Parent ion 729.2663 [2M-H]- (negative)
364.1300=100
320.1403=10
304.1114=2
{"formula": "C20H19N3O4", "rdbe": "13", "smiles": "O=C(Nc1ccc(-c2noc(=O)[nH]2)cc1)C1(c2ccccc2)CCOCC1", "instrument": "Bruker timsTOF Pro 2", "collision_energy": "40 eV", "ccs": "267.2"}
